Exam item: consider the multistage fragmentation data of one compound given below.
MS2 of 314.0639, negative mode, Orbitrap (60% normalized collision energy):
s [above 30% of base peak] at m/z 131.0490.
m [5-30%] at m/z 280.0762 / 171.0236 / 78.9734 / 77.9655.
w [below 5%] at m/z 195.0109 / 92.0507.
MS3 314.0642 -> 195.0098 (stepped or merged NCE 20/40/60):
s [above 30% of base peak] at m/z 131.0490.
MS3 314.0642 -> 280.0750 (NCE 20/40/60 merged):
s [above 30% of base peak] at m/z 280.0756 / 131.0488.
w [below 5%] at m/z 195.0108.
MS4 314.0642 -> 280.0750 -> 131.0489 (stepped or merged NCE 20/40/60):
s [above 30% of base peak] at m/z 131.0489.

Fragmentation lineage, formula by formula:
C12H16N3O3S2- -(H2S)-> C12H14N3O3S-
ADDUCT: [M-H]-
FORMULA: C12H17N3O3S2
SMILES: NS(=O)(=O)c1ccc(NC(=S)NCC2CCCO2)cc1
